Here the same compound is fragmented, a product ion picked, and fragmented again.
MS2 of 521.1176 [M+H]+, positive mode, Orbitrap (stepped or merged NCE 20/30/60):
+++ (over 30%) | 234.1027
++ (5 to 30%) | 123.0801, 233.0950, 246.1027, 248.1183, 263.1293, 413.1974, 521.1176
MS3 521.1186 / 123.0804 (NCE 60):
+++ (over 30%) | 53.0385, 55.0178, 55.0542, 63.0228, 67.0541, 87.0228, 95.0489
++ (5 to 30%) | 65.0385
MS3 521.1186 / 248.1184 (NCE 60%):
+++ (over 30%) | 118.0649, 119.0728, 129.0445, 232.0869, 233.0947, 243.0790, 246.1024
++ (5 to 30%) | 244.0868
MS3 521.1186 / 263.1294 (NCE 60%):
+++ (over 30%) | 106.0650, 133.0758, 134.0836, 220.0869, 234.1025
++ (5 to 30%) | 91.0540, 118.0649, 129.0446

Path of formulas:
C26H26BrN4O3+, minus C18H15BrN4O2 gives C8H11O+
C26H26BrN4O3+, minus C10H12BrNO3 gives C16H14N3+
C26H26BrN4O3+, minus C10H11BrO3 gives C16H15N4+
Formula	C26H25BrN4O3
Smiles	O=C(O)C(Cc1ccc(Nc2nccc3ccncc23)cc1)NC1=C(Br)C(=O)C12CCCCC2
Name	Zaurategrast
